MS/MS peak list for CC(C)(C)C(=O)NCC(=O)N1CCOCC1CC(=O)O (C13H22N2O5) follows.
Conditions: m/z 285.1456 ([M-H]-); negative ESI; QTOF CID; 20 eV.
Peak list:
285.1458 100 <C13H21N2O5->, 183.1140 98 <C9H15N2O2->, 241.1561 59 <C12H21N2O3->, 144.0668 14 <C6H10NO3->, 201.1247 13 <C9H17N2O3->, 140.0721 11 <C7H10NO2->, 101.0246 8 <C4H5O3->
CCS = 167.9
